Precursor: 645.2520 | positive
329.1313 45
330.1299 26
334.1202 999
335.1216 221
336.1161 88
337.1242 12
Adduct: [2M+Na]+
Neutral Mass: 311.1304
Formula: C14H21N3O3S
Instrument: Bruker timsTOF Pro 2
Collision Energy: 40 eV
Ccs: 246.3
